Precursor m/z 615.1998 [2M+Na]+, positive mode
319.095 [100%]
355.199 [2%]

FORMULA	C18H16O4
FRAGMENTS	319.095 C18H16NaO4+
INSTRUMENT	Bruker timsTOF Pro 2
COLLISION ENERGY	40 eV
CCS	247.4
